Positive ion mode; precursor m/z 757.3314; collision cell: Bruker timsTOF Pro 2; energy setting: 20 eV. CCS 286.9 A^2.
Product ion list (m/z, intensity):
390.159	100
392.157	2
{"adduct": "[2M+Na]+", "formula": "C21H22FN3O2", "fragments": "390.159 C21H22FN3NaO2+"}
